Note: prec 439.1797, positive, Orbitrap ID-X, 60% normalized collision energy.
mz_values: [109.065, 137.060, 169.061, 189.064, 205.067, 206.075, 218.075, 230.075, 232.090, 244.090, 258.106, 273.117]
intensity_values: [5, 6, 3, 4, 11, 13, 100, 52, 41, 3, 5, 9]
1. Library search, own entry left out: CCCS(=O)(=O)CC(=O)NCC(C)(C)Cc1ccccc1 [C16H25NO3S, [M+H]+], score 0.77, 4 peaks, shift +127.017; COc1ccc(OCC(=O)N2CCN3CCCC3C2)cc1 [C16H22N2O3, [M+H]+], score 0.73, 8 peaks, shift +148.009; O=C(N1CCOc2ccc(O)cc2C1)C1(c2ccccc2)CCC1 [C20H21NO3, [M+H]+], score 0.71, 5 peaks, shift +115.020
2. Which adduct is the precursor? [M+H]+
3. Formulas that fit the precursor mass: C14H30Cl2F2N6O3 (-0.1 ppm), C23H26N4O3S (-0.3 ppm), C17H25F3N4O6 (-0.4 ppm); 96 CHNOPSFCl formulas within 5 ppm
4. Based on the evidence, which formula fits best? C23H26N4O3S
5. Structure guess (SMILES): COc1ccc(OCC(=O)N2CCN(c3ccc(-c4nc(C)c(C)s4)cn3)CC2)cc1
6. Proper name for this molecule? 1-{4-[5-(4,5-DIMETHYL-1,3-THIAZOL-2-YL)PYRIDIN-2-YL]PIPERAZIN-1-YL}-2-(4-METHOXYPHENOXY)ETHAN-1-ONE
